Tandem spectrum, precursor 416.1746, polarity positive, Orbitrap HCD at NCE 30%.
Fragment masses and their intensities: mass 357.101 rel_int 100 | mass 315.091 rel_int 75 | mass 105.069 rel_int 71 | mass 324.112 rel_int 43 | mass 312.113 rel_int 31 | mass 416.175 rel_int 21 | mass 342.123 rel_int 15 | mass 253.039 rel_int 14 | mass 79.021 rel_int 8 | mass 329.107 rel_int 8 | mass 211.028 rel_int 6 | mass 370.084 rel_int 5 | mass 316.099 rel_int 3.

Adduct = [M+H]+
Neutral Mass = 415.1678
Formula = C20H25N5O3S
Groups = amide; thioether; benzene ring; imidazole; pyrimidine
Smiles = CCCNC(=O)CSc1nc2c(c(=O)n(Cc3ccc(C)cc3)c(=O)n2C)n1C
